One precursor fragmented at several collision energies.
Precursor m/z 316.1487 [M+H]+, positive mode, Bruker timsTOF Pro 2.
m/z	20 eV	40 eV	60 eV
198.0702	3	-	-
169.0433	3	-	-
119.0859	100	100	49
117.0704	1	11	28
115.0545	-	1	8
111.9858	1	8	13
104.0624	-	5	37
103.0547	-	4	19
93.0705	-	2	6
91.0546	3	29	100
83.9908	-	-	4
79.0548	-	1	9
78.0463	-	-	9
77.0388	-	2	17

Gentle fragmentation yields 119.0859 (C9H11+) as the main ion, while stronger fragmentation makes 91.0546 (C7H7+) the main ion.
- For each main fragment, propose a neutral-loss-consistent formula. 119.0859 C9H11+, 117.0704 C9H9+, 111.9858 C4H2NOS+, 104.0624 C8H8+, 103.0547 C8H7+, 91.0546 C7H7+, 77.0388 C6H5+
- Give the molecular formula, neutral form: C17H21N3OS
- Annotated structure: CCc1ccc(CN(C(=O)c2csc(CN)n2)C2CC2)cc1
